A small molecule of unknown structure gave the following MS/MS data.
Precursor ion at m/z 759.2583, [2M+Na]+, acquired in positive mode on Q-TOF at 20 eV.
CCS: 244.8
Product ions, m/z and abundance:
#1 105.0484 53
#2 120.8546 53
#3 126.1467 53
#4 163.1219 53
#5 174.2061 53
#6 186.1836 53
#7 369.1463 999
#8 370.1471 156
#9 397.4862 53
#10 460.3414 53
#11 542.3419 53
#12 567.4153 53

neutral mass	368.1348
fragments	163.1219 C10H15N2+
formula	C18H19F3N2O3
rdbe	9
groups	amide, benzene ring, morpholine, trifluoromethyl
smiles	Cc1cc(CC(=O)N2CC(c3cccc(C(F)(F)F)c3)OCC2C)no1
name	2-(5-methyl-1,2-oxazol-3-yl)-1-{5-methyl-2-[3-(trifluoromethyl)phenyl]morpholin-4-yl}ethan-1-one
